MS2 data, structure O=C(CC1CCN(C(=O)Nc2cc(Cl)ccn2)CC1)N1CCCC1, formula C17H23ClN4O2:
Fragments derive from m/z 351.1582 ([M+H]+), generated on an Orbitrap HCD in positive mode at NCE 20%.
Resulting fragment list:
#Ion m/z,height,label
72.081,11,C4H10N+
126.091,18,C7H12NO+
155.001,8,C6H4ClN2O+
197.165,100,C11H21N2O+
